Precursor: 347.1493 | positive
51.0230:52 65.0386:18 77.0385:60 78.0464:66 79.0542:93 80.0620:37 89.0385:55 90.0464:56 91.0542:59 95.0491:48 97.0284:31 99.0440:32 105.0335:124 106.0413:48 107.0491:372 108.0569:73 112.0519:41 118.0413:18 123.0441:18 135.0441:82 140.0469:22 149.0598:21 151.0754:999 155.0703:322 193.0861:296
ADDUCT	[M+H]+
NEUTRAL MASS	346.1416
CANDIDATE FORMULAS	C17H22ClF3N2 (-1.0 ppm), C19H22O6 (+1.1 ppm), C12H28ClN2O5P (-1.2 ppm); 37 CHNOPSFCl formulas within 5 ppm
FORMULA	C19H22O6
CLASS	Chalcones and dihydrochalcones
NP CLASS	Shikimates and Phenylpropanoids; Flavonoids; Chalcones
NAME	3-(3,4-dimethoxyphenyl)-1-(2-hydroxy-4,6-dimethoxyphenyl)propan-1-one
SMILES	COc1cc(O)c(C(=O)CCc2ccc(OC)c(OC)c2)c(OC)c1
REPORTED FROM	Garcinia nervosa
INSTRUMENT	Orbitrap ID-X, MSn scans merged into one pseudo-MS2
COLLISION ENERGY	merged NCE 15/20/40/60
